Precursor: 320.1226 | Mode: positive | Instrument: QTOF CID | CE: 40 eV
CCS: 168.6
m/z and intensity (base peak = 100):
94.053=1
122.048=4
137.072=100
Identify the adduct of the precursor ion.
[M+H]+
Formula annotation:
C13H16F3N3O3
What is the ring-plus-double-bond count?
6
Proposed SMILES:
CC(C)c1cc(C(=O)N2CC(C(=O)O)C(C(F)(F)F)C2)n[nH]1
